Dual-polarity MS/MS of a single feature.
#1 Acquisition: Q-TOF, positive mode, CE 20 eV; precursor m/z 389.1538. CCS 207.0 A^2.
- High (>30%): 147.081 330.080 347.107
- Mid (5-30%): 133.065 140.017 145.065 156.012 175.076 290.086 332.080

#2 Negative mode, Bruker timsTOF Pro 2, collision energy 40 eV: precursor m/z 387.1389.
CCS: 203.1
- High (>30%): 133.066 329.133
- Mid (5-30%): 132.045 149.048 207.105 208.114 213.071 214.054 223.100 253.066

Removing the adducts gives 388.1465 from 389.1538 as [M+H]+; 388.1462 from 387.1389 as [M-H]-.
What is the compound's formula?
C20H24N2O4S
Can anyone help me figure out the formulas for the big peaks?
from the [M+H]+ precursor, 347.107 C17H19N2O4S+; 330.080 C17H16NO4S+; 175.076 C11H11O2+; 147.081 C10H11O+; 133.065 C9H9O+
What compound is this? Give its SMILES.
CC(C)NS(=O)(=O)c1ccc(NC(=O)COc2ccc3c(c2)CCC3)cc1
Identified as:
2-(2,3-dihydro-1H-inden-5-yloxy)-N-{4-[(propan-2-yl)sulfamoyl]phenyl}acetamide
